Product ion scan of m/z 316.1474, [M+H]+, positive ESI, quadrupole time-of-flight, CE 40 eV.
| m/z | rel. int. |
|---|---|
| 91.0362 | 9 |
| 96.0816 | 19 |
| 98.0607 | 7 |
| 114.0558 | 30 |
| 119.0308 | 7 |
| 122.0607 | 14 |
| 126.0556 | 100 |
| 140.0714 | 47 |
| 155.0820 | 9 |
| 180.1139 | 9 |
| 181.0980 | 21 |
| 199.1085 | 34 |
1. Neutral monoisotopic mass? 315.1394
2. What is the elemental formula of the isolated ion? C14H20F2N3O3+
3. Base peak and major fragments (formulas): 114.0558 C5H8NO2+, 96.0816 C6H10N+, 91.0362 C4H5F2+
4. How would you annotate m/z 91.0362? C4H5F2+
5. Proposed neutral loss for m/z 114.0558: C9H12F2N2O
6. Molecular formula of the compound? C14H19F2N3O3
7. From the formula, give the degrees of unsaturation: 6
8. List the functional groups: amide, lactam
9. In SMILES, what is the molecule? CNC(=O)C1CC(=O)N(C2CN(C(=O)C3CC(F)(F)C3)C2)C1
